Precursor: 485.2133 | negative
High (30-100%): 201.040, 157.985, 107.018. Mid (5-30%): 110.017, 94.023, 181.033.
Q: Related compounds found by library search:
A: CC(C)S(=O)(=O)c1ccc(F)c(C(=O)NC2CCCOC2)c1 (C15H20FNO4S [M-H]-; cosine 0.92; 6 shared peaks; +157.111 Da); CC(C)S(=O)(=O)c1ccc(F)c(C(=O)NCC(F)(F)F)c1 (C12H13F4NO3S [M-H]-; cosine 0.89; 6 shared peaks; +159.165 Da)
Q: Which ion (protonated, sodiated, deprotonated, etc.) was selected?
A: [M+HCOO]-
Q: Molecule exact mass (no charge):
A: 440.2145
Q: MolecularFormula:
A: C22H33FN2O4S
Q: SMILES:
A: CC(C)S(=O)(=O)c1ccc(F)c(C(=O)NCC2(CN3CCOCC3)CCCCC2)c1
Q: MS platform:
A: Bruker timsTOF Pro 2
Q: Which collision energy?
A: 60 eV
Q: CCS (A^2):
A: 213.0
